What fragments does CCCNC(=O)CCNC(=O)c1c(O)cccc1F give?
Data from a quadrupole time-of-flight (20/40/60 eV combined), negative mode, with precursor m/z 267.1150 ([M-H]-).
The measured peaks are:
peakList <- data.frame(MZ = c(91.020, 111.026, 154.031, 267.115),
  h = c(20, 100, 90, 51))
CCS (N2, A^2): 158.9
